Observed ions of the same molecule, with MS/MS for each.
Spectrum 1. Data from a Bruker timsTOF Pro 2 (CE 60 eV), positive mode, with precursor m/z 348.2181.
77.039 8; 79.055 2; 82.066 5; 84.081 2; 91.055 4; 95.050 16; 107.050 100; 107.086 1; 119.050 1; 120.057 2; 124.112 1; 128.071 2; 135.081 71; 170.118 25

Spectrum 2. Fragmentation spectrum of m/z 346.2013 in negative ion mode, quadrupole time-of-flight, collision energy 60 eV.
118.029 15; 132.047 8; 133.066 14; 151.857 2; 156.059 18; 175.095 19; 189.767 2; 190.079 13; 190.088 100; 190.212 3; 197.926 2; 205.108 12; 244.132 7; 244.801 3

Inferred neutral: 347.2108 from 348.2181 as [M+H]+; 347.2086 from 346.2013 as [M-H]-
FORMULA	C20H29NO4
FRAGMENTS	from the [M+H]+ precursor, 170.118 C9H16NO2+; 135.081 C9H11O+; 107.050 C7H7O+; 95.050 C6H7O+; 77.039 C6H5+
SMILES	C1CN(C(=O)C(C)(C)c2ccc(OCC(C)C)cc2)CCC1C(=O)O
NAME	1-{2-methyl-2-[4-(2-methylpropoxy)phenyl]propanoyl}piperidine-4-carboxylic acid
